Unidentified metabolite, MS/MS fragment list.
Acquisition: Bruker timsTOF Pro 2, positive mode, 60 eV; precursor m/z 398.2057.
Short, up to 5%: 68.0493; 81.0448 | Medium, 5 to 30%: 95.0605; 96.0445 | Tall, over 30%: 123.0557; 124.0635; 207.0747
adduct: [M+H]+
neutral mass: 397.1977
precursor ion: C20H27F3N3O2+
fragments: 207.0747 C8H10F3N2O+; 124.0635 C6H8N2O+; 123.0557 C6H7N2O+; 96.0445 C5H6NO+; 95.0605 C5H7N2+
formula: C20H26F3N3O2
rdbe: 8
groups: tertiary amine, benzene ring, piperidine, pyrazole, trifluoromethyl
name: 4-(benzyloxy)-1-{[1,3-dimethyl-5-(2,2,2-trifluoroethoxy)-1H-pyrazol-4-yl]methyl}piperidine
smiles: FC(F)(F)COc1c(CN2CCC(OCc3ccccc3)CC2)c(C)nn1C
